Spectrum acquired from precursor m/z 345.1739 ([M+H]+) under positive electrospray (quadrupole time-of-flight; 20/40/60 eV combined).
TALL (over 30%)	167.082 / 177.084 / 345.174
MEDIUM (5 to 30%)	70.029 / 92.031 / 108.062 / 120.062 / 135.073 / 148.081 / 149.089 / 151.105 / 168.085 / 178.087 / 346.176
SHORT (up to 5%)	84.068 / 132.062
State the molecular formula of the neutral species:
C15H22F2N4O3
Output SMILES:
CC(C)(C)c1cc(NC(=O)C(=O)N2CCN(CC(F)F)CC2)no1
